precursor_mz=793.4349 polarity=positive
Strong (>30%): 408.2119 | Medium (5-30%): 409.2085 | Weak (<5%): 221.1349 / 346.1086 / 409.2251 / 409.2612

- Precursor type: [2M+Na]+
- Neutral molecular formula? C19H27N7O2
- Instrument: Bruker timsTOF Pro 2
- Energy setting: 60 eV
- CCS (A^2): 275.5
